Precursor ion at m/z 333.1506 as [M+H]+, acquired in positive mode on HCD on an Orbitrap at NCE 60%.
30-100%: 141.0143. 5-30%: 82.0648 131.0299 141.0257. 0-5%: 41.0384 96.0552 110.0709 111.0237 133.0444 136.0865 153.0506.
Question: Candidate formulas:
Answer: C16H22F2O5 (-0.6 ppm), C10H23F2N4O4P (+2.5 ppm), C9H22F2N6O3S (-2.7 ppm), C15H26ClN2O2P (+3.9 ppm), C17H18F2N4O (-4.6 ppm); 28 CHNOPSFCl formulas within 5 ppm
Question: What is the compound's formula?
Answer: C17H18F2N4O
Question: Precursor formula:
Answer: C17H19F2N4O+
Question: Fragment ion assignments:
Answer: 141.0143 C7H3F2O+, 82.0648 C5H8N+, 41.0384 C3H5+
Question: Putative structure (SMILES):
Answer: O=C(c1cc(F)cc(F)c1)N1CCC(c2nncn2C2CC2)CC1
